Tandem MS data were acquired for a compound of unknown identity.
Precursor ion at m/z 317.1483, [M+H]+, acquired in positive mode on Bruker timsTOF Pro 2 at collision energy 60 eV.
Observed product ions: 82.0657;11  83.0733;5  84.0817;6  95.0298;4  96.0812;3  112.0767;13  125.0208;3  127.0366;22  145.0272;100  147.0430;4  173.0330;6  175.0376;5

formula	C15H19F3N2O2
smiles	CNCC1CCN(C(=O)COc2cccc(C(F)(F)F)c2)C1
name	1-{3-[(methylamino)methyl]pyrrolidin-1-yl}-2-[3-(trifluoromethyl)phenoxy]ethan-1-one
